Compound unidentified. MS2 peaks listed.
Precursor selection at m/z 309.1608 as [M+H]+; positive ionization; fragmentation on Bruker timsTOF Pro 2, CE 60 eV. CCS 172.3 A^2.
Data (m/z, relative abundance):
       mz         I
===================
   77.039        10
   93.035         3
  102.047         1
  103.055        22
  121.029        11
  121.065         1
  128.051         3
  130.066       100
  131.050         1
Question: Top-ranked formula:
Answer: C19H20N2O2
Question: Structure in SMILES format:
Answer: CN(Cc1cccc2[nH]ccc12)C(=O)c1ccccc1OCC
